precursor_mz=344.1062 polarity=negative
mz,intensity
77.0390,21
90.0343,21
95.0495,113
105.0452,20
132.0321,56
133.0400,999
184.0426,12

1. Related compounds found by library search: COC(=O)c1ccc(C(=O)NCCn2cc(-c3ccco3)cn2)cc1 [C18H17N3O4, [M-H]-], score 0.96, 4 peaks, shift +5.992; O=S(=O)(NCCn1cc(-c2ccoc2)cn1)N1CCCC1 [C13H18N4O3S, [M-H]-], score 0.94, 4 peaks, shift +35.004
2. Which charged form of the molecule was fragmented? [M-H]-
3. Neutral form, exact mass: 345.1147
4. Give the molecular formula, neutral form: C17H19N3O3S
5. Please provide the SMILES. Cc1ccc(S(=O)(=O)NCCn2cc(-c3ccco3)cn2)cc1C
6. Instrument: Orbitrap ID-X
7. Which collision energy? 60% (normalized)
